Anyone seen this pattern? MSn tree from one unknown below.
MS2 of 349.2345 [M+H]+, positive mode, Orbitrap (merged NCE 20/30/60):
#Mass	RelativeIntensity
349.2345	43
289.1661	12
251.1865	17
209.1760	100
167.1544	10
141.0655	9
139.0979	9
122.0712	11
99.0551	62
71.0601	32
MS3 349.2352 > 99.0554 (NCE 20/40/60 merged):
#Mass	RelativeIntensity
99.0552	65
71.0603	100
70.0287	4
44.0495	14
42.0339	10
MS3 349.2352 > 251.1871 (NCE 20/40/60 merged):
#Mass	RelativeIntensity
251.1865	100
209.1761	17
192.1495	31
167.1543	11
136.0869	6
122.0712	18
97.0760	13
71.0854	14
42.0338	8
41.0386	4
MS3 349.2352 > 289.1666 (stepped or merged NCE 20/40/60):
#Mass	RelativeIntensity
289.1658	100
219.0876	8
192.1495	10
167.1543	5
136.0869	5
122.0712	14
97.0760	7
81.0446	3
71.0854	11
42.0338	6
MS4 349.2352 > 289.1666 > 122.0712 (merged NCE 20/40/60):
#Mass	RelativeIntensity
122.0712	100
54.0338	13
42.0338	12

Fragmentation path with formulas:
C17H29N6O2+ -(C13H22N4O)-> C4H7N2O+
C17H29N6O2+ -(C4H6N2O)-> C13H23N4O+
C17H29N6O2+ -(C2H8N2)-> C15H21N4O2+ -(C9H13NO2)-> C6H8N3+
{"formula": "C17H28N6O2", "smiles": "CCCCCn1nc(C)c(C=NNC(=O)CC2NCCNC2=O)c1C"}
